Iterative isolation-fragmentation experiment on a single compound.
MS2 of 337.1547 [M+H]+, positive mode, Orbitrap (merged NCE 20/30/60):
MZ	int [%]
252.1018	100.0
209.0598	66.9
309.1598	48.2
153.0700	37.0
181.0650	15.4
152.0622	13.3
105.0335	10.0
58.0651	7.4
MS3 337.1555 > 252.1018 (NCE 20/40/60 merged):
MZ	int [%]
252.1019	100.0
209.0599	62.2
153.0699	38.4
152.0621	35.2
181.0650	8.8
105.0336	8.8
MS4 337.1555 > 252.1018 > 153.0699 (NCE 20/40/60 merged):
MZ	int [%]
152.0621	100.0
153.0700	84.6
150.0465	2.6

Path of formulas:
C20H21N2O3+ -(C4H7NO)-> C16H14NO2+ -(C4H5NO2)-> C12H9+
{"formula": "C20H20N2O3", "smiles": "CC1(C)C(=O)NCCN1C(=O)c1ccc(C(=O)c2ccccc2)cc1"}
